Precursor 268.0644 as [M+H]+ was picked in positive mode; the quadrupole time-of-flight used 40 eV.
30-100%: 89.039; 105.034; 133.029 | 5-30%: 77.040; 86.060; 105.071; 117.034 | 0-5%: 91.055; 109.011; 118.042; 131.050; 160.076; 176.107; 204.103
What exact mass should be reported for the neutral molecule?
267.0565
Formula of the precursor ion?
C12H14NO4S+
Which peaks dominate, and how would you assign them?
118.042 C8H6O+; 117.034 C8H5O+; 91.055 C7H7+; 89.039 C7H5+; 86.060 C4H8NO+; 77.040 C6H5+
m/z 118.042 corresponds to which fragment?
C8H6O+
Which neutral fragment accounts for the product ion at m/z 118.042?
C4H8NO3S
Which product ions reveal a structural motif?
77.040 = phenyl
Based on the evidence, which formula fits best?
C12H13NO4S
Sum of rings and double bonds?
7
Annotated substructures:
sulfonamide, benzene ring, morpholine, furan
Structure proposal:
O=S(=O)(c1cc2ccccc2o1)N1CCOCC1
Name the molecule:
4-(1-benzofuran-2-sulfonyl)morpholine
